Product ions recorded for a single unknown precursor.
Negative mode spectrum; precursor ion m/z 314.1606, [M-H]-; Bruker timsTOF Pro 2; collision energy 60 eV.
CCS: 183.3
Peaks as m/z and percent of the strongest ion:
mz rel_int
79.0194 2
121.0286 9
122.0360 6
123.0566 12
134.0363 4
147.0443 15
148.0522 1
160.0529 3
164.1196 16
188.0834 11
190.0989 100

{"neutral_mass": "315.1695", "fragments": "190.0989 C10H12N3O-; 164.1196 C9H14N3-; 123.0566 C6H7N2O-", "formula": "C16H21N5O2", "smiles": "c1(C(=O)Nc2cc(C3CCCCC3)[nH]n2)c(C)c(C)n[nH]c1=O", "name": "N-(5-cyclohexyl-1H-pyrazol-3-yl)-5,6-dimethyl-3-oxo-2,3-dihydropyridazine-4-carboxamide"}
